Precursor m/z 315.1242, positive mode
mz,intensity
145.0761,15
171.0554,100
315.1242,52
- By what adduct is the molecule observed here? [M+H]+
- Mass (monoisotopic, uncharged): 314.1168
- Which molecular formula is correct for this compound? C19H14N4O
- MS2 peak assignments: 171.0554 C10H7N2O+, 145.0761 C9H9N2+
- Chemotaxonomic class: Organoheterocyclic compounds > Quinolines and derivatives
- SMILES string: O=C(Nc1ccc2ncccc2c1)Nc1ccc2ncccc2c1
- Any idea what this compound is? 1,3-Di-6-quinolylurea
- Instrument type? Orbitrap ID-X
- Energy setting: NCE 20%
